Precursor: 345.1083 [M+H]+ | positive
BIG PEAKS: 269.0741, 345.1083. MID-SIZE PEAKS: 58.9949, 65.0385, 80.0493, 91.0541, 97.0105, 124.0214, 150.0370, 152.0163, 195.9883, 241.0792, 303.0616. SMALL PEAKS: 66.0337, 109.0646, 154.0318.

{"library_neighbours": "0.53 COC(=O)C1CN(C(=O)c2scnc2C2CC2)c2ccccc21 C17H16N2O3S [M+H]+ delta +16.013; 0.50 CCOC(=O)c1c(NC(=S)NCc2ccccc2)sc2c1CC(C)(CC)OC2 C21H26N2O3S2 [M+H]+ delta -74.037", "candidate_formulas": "C16H22FO3PS (-0.3 ppm), C18H20N2OS2 (-2.0 ppm), C26H13F (+2.6 ppm), C12H17ClN6O4 (+3.0 ppm); 47 CHNOPSFCl formulas within 5 ppm", "formula": "C18H20N2OS2", "smiles": "CCCSc1nc2sc(C)c(C)c2c(=O)n1-c1cccc(C)c1", "instrument": "Orbitrap ID-X, MSn scans merged into one pseudo-MS2", "collision_energy": "stepped or merged NCE 20/40/45/60"}
